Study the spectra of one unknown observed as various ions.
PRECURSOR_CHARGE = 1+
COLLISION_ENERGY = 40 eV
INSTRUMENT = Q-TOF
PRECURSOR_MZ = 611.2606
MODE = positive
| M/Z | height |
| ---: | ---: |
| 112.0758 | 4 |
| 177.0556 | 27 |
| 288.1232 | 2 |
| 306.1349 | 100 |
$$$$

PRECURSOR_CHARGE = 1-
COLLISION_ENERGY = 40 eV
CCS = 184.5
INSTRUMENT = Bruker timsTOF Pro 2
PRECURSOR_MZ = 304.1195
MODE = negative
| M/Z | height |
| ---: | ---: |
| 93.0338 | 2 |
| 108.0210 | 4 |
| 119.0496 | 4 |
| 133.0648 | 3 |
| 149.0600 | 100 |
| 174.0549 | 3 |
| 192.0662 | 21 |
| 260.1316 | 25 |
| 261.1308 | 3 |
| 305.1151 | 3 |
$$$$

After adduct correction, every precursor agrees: 305.1267 from 611.2606 as [2M+H]+, 305.1268 from 304.1195 as [M-H]-.
Molecular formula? C16H19NO5. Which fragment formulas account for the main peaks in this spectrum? from the [2M+H]+ precursor, 306.1349 C16H20NO5+; 177.0556 C10H9O3+; 112.0758 C6H10NO+. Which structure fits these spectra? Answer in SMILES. CC1(C(=O)O)CCN(C(=O)c2ccc3c(c2)OCCCO3)C1.
